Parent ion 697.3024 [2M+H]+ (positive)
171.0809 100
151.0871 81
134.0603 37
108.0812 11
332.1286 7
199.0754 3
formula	C21H20N2O3
fragments	332.1286 C21H18NO3+; 199.0754 C13H11O2+; 171.0809 C12H11O+; 151.0871 C8H11N2O+; 134.0603 C8H8NO+; 108.0812 C7H10N+
smiles	COc1ccc2cccc(CC(=O)Nc3ccc(C(N)=O)c(C)c3)c2c1
name	4-[2-(7-methoxynaphthalen-1-yl)acetamido]-2-methylbenzamide
instrument	Bruker timsTOF Pro 2
collision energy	60 eV
ccs	250.1
